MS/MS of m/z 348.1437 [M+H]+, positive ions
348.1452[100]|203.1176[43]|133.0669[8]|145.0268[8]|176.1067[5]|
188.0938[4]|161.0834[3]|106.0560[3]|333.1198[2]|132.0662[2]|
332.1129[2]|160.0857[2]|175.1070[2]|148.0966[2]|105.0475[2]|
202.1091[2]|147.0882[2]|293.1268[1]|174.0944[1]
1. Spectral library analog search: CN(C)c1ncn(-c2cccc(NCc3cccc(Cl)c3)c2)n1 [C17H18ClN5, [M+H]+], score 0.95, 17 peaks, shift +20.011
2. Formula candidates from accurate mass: C12H22N5O5P (+1.6 ppm), C11H24ClF2N5OS (+1.8 ppm), C17H16F3N5 (+1.9 ppm), C13H24F3NO4S (-4.0 ppm), C13H27ClFNO4S (+8.9 ppm); 65 CHNOPSFCl formulas within 10 ppm
3. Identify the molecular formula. C17H16F3N5
4. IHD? 11
5. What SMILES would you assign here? CN(C)c1ncn(-c2cccc(NCc3cc(F)c(F)c(F)c3)c2)n1
6. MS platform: Bruker timsTOF Pro 2
7. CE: 20/40/60 eV combined
8. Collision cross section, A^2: 181.4
